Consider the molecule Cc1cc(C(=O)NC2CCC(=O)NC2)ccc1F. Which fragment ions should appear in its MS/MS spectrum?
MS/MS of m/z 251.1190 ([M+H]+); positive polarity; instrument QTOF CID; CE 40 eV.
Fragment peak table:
83.030 8
109.045 73 C7H6F+
135.062 2
137.041 100 C8H6FO+
CCS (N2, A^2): 161.7
